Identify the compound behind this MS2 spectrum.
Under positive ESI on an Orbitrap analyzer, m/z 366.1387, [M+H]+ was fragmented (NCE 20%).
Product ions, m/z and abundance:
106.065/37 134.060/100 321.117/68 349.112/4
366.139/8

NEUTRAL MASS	365.1310
PRECURSOR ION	C19H20N5OS+
FRAGMENTS	321.117 C18H17N4S+; 134.060 C8H8NO+; 106.065 C7H8N+
NEUTRAL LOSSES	CH3NO (formamide (or NH3 + CO)) to 321.117
FORMULA	C19H19N5OS
RDBE	13
GROUPS	amide; nitrile; thioether; benzene ring; pyridine
SMILES	CCc1c(C#N)c(SC(C(N)=O)c2ccccc2)nc(N(C)C)c1C#N
